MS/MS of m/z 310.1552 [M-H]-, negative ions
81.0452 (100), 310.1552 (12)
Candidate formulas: C13H22ClN7 (-0.1 ppm), C10H25N5O4S (-0.8 ppm), C18H21N3O2 (-2.9 ppm), C11H26FN5S2 (+3.6 ppm), C11H26N3O5P (+4.7 ppm); 13 CHNOPSFCl formulas within 5 ppm. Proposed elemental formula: C18H21N3O2. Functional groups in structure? amide; benzene ring; pyrazole. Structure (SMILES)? Cc1ccn(C(=O)c2ccc(NC(=O)C3CCCCC3)cc2)n1. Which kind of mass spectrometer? Orbitrap ID-X. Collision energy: NCE 45.
